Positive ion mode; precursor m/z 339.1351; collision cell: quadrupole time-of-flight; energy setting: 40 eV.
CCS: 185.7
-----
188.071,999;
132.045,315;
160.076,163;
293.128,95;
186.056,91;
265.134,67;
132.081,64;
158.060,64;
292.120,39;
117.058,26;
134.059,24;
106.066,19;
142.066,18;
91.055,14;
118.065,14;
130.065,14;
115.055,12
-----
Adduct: [M+H]+
Candidate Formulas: C20H14N6 (-0.5 ppm), C19H18N2O4 (+3.4 ppm), C13H23ClN2O6 (+9.9 ppm); 69 CHNOPSFCl formulas within 10 ppm
Formula: C19H18N2O4
Smiles: CN1C(=O)CCc2cc(C(=O)Nc3cccc(CC(=O)O)c3)ccc21
